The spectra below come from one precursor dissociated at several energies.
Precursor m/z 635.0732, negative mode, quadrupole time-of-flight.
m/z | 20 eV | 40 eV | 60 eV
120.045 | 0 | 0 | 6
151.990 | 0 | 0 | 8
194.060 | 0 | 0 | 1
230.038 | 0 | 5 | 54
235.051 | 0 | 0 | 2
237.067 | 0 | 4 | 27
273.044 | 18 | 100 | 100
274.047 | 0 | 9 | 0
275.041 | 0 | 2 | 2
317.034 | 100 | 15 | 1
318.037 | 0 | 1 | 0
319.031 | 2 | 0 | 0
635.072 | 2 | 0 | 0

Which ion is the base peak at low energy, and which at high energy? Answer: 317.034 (C15H10ClN2O4-) and 273.044 (C14H10ClN2O2-), respectively.
{"adduct": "[2M-H]-", "fragments": "317.034 C15H10ClN2O4-; 273.044 C14H10ClN2O2-; 237.067 C14H9N2O2-; 230.038 C13H9ClNO-", "formula": "C15H11ClN2O4", "smiles": "NC(=O)c1cccc(C(=O)Nc2ccc(Cl)c(C(=O)O)c2)c1", "name": "5-(3-carbamoylbenzamido)-2-chlorobenzoic acid"}
